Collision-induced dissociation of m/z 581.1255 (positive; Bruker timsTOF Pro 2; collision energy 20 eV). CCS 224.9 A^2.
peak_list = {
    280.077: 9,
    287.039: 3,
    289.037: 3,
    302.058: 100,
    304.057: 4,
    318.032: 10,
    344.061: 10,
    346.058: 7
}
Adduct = [2M+Na]+
Neutral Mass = 279.0678
Formula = C12H13N3O3S
Precursor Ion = C24H26N6NaO6S2+
